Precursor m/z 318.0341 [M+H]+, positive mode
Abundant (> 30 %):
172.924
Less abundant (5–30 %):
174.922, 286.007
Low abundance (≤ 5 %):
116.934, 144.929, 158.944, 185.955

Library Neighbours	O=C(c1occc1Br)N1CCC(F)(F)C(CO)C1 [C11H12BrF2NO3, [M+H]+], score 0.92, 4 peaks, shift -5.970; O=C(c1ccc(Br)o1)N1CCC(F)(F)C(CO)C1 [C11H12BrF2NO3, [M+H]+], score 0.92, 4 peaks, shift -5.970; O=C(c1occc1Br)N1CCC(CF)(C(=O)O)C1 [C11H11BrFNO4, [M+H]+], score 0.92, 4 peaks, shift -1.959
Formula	C12H16BrNO4
Fragments	286.007 C11H13BrNO3+, 185.955 C6H5BrNO+, 172.924 C5H2BrO2+
Smiles	COCC1CC(OC)CN1C(=O)c1occc1Br
Instrument	Bruker timsTOF Pro 2
Collision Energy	40 eV
Ccs	158.5
